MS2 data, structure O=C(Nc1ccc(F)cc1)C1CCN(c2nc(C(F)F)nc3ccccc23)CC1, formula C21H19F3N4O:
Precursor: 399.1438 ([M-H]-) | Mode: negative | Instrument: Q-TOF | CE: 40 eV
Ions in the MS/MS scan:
Faint: 117.046; 207.062; 262.116 [C14H14F2N3-]; 288.095 [C15H12F2N3O-] | Moderate: 110.042 [C6H5FN-] | Intense: 194.053 [C9H6F2N3-]
CCS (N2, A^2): 200.4
